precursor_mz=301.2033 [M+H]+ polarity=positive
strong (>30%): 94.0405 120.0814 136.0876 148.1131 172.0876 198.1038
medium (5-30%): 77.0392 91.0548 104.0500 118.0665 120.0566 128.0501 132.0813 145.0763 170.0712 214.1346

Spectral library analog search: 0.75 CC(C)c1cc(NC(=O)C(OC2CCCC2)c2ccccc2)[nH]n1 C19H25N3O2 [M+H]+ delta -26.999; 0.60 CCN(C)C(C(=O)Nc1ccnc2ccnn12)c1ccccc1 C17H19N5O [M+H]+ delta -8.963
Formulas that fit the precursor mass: C17H24N4O (+3.4 ppm), C11H26F2N4O3 (-4.2 ppm), C17H32S2 (+4.9 ppm); 11 CHNOPSFCl formulas within 10 ppm
What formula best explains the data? C17H24N4O
Give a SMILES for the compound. CCN(C)C(C(=O)Nc1cc(C(C)C)n[nH]1)c1ccccc1
What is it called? 2-[ethyl(methyl)amino]-2-phenyl-N-[3-(propan-2-yl)-1H-pyrazol-5-yl]acetamide
Instrument: Bruker timsTOF Pro 2
Which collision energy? 60 eV
Collision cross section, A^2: 171.9
